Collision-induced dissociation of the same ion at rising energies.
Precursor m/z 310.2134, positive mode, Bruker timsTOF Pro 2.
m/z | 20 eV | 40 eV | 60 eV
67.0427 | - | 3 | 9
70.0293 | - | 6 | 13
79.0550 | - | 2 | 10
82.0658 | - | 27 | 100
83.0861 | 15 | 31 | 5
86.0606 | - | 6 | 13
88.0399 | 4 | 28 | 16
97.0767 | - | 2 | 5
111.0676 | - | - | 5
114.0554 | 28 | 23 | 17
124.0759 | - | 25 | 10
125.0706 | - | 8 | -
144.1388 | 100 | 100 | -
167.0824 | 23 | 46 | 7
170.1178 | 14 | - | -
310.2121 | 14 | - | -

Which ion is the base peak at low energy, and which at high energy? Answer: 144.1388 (C8H18NO+) and 82.0658 (C5H8N+), respectively.
Which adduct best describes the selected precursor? [M+H]+
Which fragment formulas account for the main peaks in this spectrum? 170.1178 C9H16NO2+, 167.0824 C8H11N2O2+, 144.1388 C8H18NO+, 124.0759 C7H10NO+, 114.0554 C5H8NO2+, 88.0399 C3H6NO2+, 86.0606 C4H8NO+, 83.0861 C6H11+
Molecular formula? C16H27N3O3
Best-matching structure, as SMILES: N(CCc1c(C)noc1C)C(=O)N1CCOCC1CC(C)C
